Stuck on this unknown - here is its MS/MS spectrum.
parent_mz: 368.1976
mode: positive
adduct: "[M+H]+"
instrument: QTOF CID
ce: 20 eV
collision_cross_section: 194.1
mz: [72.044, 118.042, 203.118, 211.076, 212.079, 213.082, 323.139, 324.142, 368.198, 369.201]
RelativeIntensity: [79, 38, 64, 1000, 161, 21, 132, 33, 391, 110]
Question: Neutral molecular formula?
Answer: C21H25N3O3
Question: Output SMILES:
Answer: CN(C)C(=O)N1CCN(C(=O)c2ccc(COc3ccccc3)cc2)CC1
